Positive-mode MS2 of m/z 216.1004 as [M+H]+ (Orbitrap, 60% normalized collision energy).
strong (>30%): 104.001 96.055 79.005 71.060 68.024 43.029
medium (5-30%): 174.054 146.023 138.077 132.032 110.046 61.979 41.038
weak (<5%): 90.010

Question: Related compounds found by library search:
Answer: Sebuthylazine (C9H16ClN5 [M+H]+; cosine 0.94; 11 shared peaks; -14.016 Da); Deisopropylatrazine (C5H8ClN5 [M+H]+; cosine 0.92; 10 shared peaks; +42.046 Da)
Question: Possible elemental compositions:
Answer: C6H10FN7O (+0.2 ppm), C8H13F4NO (-0.9 ppm), C8H14ClN5 (-3.0 ppm), C11H12F3N (+4.4 ppm)
Question: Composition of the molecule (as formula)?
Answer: C8H14ClN5
Question: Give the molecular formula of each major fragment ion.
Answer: 174.054 C5H9ClN5+; 146.023 C3H5ClN5+; 138.077 C5H8N5+; 110.046 C3H4N5+; 41.038 C3H5+
Question: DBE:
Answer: 4
Question: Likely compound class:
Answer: Organoheterocyclic compounds > Triazines > 1,3,5-triazines
Question: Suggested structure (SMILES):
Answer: CCNc1nc(Cl)nc(NC(C)C)n1
Question: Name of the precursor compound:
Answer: atrazine
